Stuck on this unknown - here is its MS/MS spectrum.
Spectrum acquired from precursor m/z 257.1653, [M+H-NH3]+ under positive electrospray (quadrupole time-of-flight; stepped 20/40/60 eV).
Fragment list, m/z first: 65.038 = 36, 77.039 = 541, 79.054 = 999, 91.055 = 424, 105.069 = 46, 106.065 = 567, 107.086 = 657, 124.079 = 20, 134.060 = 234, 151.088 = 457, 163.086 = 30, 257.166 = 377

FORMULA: C16H23N3O
NAME: N-{1-aminospiro[2.5]octan-6-yl}-4,5-dimethylpyridine-2-carboxamide
SMILES: Cc1cnc(C(=O)NC2CCC3(CC2)CC3N)cc1C
